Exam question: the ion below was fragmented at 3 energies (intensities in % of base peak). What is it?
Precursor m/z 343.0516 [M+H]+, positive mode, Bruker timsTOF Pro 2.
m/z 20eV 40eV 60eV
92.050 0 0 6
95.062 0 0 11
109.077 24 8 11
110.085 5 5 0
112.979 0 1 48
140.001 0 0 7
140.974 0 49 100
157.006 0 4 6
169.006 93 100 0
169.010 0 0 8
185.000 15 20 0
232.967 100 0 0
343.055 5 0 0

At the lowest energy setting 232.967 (C8H6ClO4S+) is the base peak; at the highest, 140.974 (C6H2ClO2+) is.
What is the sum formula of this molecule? C14H15ClN2O4S. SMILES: CC1(C)CC1(C#N)NS(=O)(=O)c1cc2c(cc1Cl)OCCO2.
